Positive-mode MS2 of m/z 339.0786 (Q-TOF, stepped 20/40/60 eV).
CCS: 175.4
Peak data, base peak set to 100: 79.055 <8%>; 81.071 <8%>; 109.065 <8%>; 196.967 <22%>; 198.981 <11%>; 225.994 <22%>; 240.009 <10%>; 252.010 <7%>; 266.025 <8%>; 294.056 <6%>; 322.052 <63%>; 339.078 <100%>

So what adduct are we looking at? [M+H]+. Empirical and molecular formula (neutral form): C15H16Cl2N4O. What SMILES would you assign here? NC(=O)CC1CCCN(c2cnc3cc(Cl)c(Cl)cc3n2)C1.
